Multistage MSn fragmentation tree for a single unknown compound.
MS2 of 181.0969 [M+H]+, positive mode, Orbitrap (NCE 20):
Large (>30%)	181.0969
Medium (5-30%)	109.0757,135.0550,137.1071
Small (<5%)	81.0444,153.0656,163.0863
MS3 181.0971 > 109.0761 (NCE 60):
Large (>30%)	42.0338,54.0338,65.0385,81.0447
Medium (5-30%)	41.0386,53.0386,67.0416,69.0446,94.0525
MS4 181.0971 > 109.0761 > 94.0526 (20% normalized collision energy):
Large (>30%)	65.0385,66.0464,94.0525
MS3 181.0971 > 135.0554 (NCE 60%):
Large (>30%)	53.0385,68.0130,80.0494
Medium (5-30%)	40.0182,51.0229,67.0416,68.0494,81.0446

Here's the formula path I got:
C9H13N2O2+ -(C3H4O2)-> C6H9N2+ -(CH3)-> C5H6N2+
C9H13N2O2+ -(C2H6O)-> C7H7N2O+
Molecular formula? C9H12N2O2
Inferred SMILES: C1CC1c1c(C(=O)O)cnn1CC
